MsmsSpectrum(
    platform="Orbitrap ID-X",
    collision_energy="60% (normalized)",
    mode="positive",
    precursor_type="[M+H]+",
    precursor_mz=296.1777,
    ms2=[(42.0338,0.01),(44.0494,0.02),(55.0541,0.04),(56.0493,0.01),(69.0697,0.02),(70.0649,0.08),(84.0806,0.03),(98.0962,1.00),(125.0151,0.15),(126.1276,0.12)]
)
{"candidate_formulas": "C17H26ClNO (+0.4 ppm), C8H22FN9S (+0.4 ppm), C16H26NO2P (+1.0 ppm), C15H22FN3O2 (+2.8 ppm), C15H25N3OS (-4.8 ppm); 8 CHNOPSFCl formulas within 5 ppm", "formula": "C17H26ClNO", "precursor_ion": "C17H27ClNO+", "fragments": "126.1276 C8H16N+; 125.0151 C7H6Cl+; 98.0962 C6H12N+; 70.0649 C4H8N+; 55.0541 C4H7+", "class": "Halobenzenes", "smiles": "Clc1ccc(CCCOCCCN2CCCCC2)cc1", "name": "Pitolisant"}
